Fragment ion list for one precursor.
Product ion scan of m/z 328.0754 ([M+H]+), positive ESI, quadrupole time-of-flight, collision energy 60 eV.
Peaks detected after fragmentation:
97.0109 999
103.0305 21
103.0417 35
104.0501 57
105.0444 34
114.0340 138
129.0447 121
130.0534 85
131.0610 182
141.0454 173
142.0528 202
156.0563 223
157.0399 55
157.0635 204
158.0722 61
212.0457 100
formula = C16H13N3O3S
smiles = O=C(Cc1cccs1)Nc1ccc(-n2ccc(C(=O)O)n2)cc1
